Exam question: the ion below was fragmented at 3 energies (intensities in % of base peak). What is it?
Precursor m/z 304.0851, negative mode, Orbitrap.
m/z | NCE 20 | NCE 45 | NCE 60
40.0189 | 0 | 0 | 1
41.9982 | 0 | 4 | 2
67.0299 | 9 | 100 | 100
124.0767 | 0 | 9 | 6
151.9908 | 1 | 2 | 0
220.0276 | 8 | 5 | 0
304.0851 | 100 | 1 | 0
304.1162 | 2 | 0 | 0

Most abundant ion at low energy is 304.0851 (C15H15ClN3O2-); at high energy it is 67.0299 (C3H3N2-).
ADDUCT: [M-H]-
FORMULA: C15H16ClN3O2
SMILES: O=C(Nc1cccc(Cl)c1)c1ccnn1C1CCOCC1
